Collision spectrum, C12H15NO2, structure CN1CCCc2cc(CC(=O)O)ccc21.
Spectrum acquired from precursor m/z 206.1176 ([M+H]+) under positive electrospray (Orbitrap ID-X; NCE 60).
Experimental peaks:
major: 146.096
moderate: 178.086; 133.088; 132.081
minor: 118.065; 130.065; 91.054
